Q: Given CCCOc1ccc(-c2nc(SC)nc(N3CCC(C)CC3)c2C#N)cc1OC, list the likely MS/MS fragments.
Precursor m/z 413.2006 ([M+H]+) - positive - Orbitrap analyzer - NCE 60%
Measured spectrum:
major (over 30%): [98.0960 / 301.0752 / 356.1295 / 369.1376 / 355.1218 / 371.1533 / 55.0539 / 286.0533 / 258.0325]
moderate (5 to 30%): [274.0532 / 289.0752 / 299.0595 / 281.0614 / 339.1268 / 56.0492 / 323.1499]
